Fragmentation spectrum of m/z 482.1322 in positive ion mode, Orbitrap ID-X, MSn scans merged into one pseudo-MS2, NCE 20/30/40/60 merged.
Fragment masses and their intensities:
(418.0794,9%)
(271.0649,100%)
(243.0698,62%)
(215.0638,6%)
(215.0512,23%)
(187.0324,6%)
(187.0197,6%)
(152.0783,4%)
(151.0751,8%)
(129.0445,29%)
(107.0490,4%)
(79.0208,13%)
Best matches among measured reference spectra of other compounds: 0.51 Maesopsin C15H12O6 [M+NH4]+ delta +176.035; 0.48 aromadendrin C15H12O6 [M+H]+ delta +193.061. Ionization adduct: [M+H]+. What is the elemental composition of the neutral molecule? C23H23N5O3S2. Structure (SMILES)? CCOC(=O)c1c(NC(=O)CSc2nnc3c4ccccc4n(CC)c3n2)sc2c1CCC2.
